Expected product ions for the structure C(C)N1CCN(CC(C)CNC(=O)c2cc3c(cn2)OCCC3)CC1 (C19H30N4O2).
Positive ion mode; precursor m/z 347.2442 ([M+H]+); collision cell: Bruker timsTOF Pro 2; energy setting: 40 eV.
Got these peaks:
x = np.array([127.1240, 134.0610, 152.0717, 161.0718, 162.0561, 169.1710, 180.0662, 191.0821, 215.1189, 233.1293, 347.2445])
y = np.array([21, 305, 37, 156, 1000, 23, 57, 546, 26, 823, 36])
CCS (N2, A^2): 189.4
